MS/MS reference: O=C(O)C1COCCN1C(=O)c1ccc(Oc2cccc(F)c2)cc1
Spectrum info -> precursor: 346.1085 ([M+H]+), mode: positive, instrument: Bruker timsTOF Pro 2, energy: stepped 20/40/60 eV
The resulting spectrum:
strong (>30%): 215.052 [C13H8FO2+]
medium (5-30%): 133.046 159.061 [C11H8F+]
weak (<5%): 139.055
Collision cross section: 183.9
